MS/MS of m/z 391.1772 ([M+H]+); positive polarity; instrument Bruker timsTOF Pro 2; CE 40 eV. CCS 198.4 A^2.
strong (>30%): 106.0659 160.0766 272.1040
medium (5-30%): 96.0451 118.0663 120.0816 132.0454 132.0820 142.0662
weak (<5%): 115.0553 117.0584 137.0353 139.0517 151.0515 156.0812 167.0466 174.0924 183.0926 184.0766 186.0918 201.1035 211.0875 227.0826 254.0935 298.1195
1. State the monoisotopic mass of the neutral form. 390.1692
2. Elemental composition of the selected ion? C22H23N4O3+
3. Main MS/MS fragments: 272.1040 C14H14N3O3+, 160.0766 C10H10NO+, 106.0659 C7H8N+
4. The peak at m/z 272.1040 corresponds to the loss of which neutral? C8H9N
5. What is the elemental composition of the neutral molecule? C22H22N4O3
6. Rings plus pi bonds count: 14
7. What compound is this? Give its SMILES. O=C1NC(=O)C2(CC(C(=O)Nc3ccccc3CN3CCc4ccccc43)C2)N1
8. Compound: N-{2-[(2,3-dihydro-1H-indol-1-yl)methyl]phenyl}-6,8-dioxo-5,7-diazaspiro[3.4]octane-2-carboxamide
